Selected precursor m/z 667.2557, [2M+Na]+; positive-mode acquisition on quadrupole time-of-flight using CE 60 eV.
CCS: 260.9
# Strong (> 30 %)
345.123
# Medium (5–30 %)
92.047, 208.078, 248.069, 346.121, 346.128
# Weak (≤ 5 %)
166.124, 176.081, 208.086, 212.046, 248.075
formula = C16H19FN2O4
groups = carboxylic acid; amide; aniline nitrogen; benzene ring; morpholine; pyrrolidine; aryl fluoride
smiles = O=C(O)C1CCCN1C(=O)c1ccc(N2CCOCC2)c(F)c1
